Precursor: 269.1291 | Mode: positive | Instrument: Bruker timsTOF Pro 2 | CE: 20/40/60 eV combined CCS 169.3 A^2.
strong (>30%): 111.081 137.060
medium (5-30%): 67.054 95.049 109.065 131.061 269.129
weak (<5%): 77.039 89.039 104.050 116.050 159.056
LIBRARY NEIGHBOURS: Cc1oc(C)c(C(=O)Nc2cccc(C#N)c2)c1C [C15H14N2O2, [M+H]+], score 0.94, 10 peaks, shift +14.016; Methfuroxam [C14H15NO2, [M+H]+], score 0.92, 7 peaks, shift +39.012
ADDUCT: [M+H]+
NEUTRAL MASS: 268.1212
FORMULA: C16H16N2O2
FRAGMENTS: 137.060 C8H9O2+, 131.061 C8H7N2+, 116.050 C8H6N+, 111.081 C7H11O+, 109.065 C7H9O+, 104.050 C7H6N+, 95.049 C6H7O+, 67.054 C5H7+
DIAGNOSTIC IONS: 77.039 = phenyl
SMILES: Cc1oc(C)c(C(=O)Nc2ccc(CC#N)cc2)c1C
